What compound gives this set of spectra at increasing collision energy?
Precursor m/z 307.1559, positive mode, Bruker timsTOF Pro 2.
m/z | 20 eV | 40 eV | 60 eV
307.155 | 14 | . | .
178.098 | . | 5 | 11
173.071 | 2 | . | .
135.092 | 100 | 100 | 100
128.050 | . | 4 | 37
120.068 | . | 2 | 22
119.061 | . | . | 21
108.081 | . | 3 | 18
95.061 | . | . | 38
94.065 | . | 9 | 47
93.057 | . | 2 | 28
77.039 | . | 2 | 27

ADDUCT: [M+H]+
FORMULA: C18H18N4O
SMILES: C1CCC(NC(=O)c2ccc3ccccc3n2)c2cnn(C)c21
